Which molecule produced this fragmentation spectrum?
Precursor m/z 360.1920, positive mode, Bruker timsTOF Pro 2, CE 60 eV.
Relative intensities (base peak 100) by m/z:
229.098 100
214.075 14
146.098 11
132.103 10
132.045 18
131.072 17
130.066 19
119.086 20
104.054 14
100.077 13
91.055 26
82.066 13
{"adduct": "[M+H]+", "precursor_ion": "C19H26N3O4+", "fragments": "229.098 C13H13N2O2+; 119.086 C9H11+; 91.055 C7H7+", "diagnostic_ions": "91.055 = benzyl/tropylium", "formula": "C19H25N3O4", "smiles": "n1(-c2cccc(C(C)C)c2)cc(O)c(C(=O)N2CC(OC)CC2CO)n1"}
